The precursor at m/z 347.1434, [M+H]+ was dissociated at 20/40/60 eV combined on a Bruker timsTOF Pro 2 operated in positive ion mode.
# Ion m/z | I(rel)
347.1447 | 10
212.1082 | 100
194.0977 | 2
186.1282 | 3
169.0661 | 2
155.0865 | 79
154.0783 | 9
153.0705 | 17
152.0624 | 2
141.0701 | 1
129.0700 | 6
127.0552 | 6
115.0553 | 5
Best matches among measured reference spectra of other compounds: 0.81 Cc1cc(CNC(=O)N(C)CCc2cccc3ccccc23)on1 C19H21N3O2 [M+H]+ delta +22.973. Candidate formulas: C13H25F3N2OS2 (+0.2 ppm), C13H25F2O6P (+1.3 ppm), C18H22N2O3S (+2.9 ppm), C13H20F2N6OS (-7.5 ppm), C11H23FN2O9 (-7.6 ppm); 79 CHNOPSFCl formulas within 10 ppm. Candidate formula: C18H22N2O3S. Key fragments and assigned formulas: 212.1082 C14H14NO+; 155.0865 C12H11+; 153.0705 C12H9+. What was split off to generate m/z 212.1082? C4H9NO2S. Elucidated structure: CN(CCc1cccc2ccccc12)C(=O)NC1CCS(=O)(=O)C1. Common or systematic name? 3-(1,1-dioxo-1lambda6-thiolan-3-yl)-1-methyl-1-[2-(naphthalen-1-yl)ethyl]urea.
